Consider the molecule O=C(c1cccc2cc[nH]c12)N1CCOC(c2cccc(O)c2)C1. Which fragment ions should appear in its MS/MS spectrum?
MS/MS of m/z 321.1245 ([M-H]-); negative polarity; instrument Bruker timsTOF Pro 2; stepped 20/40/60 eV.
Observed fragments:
strong (> 30 %)	116.0510, 135.0453, 160.0410, 321.1248
medium (5–30 %)	92.0268, 160.0767, 185.0721
CCS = 171.5
